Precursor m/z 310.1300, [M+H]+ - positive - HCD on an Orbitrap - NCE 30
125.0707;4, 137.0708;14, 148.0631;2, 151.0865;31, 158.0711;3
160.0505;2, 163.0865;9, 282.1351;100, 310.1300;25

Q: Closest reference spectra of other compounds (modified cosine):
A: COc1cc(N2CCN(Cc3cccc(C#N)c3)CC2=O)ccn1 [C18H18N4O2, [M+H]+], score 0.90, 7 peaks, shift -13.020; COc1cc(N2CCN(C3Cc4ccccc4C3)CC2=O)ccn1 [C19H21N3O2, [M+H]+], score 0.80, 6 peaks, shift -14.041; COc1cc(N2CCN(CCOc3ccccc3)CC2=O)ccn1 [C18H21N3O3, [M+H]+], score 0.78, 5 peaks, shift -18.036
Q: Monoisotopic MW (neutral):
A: 309.1226
Q: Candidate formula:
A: C16H15N5O2
Q: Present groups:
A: lactam; methoxy; nitrile; pyridine; piperazine
Q: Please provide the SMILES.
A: COc1cc(N2CCN(c3ccc(C#N)cn3)CC2=O)ccn1
Q: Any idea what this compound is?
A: 6-[4-(2-Methoxypyridin-4-yl)-3-oxopiperazin-1-yl]pyridine-3-carbonitrile
